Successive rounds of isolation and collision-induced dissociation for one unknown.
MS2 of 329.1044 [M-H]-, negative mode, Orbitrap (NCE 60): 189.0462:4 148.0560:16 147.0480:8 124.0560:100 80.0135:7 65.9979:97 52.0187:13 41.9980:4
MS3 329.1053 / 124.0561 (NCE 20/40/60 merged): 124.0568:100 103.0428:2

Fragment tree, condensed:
C16H14FN4O3-, minus C9H7N3O3 gives C7H7FN-
- Formula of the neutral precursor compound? C16H15FN4O3
- Give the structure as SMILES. Cc1c(F)cccc1NC(=O)c1cn(CC(O)c2ccco2)nn1
